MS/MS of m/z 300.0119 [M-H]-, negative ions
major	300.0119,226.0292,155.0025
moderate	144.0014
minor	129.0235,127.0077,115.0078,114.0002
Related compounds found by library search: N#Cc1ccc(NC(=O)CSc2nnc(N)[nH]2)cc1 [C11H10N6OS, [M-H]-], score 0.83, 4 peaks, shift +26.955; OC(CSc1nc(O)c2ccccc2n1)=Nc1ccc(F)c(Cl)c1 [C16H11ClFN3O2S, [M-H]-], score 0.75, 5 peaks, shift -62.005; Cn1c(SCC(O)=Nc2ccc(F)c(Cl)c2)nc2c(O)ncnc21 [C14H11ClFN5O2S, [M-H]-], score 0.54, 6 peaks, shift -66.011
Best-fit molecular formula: C10H9ClFN5OS
Major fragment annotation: 155.0025 C4H3N4OS-
Identify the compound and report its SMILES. Nc1nc(SCC(=O)Nc2ccc(F)c(Cl)c2)n[nH]1
Instrument: Orbitrap ID-X
Collision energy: NCE 20
